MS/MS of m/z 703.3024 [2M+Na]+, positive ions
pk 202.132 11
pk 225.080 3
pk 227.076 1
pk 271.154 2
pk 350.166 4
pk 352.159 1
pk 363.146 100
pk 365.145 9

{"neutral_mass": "340.1569", "formula": "C15H24N4O3S", "fragments": "363.146 C15H24N4NaO3S+, 202.132 C10H17N3Na+", "smiles": "S1(=O)(=O)CCCN1CC(=O)N1CCCC1Cn1nc(C)cc1C", "name": "2-(2-{2-[(3,5-dimethyl-1H-pyrazol-1-yl)methyl]pyrrolidin-1-yl}-2-oxoethyl)-1lambda6,2-thiazolidine-1,1-dione", "instrument": "Bruker timsTOF Pro 2", "collision_energy": "20/40/60 eV combined", "ccs": "244.5"}
